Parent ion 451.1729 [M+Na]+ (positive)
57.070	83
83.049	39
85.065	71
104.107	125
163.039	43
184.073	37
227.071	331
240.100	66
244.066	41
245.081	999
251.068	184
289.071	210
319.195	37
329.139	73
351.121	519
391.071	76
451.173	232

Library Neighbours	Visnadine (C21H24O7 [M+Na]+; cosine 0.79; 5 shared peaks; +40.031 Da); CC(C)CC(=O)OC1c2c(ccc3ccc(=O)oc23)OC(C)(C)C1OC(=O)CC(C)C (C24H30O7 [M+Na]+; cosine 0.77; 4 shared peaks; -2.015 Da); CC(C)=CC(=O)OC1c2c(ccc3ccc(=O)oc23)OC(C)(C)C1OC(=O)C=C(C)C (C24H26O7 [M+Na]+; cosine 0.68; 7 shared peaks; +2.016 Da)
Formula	C24H28O7
Class	Coumarins and derivatives / Pyranocoumarins
Smiles	CC(C)=CC(=O)OC1c2c(ccc3ccc(=O)oc23)OC(C)(C)C1OC(=O)CC(C)C
Name	[8,8-dimethyl-10-(3-methylbut-2-enoyloxy)-2-oxo-9,10-dihydropyrano[2,3-f]chromen-9-yl] 3-methylbutanoate
Reported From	Glehnia littoralis
Instrument	Orbitrap ID-X
Collision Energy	NCE 30%
